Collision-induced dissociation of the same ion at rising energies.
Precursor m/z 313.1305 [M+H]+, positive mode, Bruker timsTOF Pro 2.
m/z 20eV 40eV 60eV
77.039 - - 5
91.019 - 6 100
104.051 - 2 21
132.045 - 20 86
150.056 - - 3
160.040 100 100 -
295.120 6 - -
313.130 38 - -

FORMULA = C16H16N4O3
SMILES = Cc1nc2cc(C(=O)NC3CC(O)C3n3cccn3)ccc2o1
